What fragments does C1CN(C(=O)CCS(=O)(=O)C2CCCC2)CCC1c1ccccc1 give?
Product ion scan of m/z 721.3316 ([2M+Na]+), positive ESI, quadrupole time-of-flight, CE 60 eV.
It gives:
strong (>30%): 372.161
medium (5-30%): 142.978
weak (<5%): 304.098 238.120 184.110
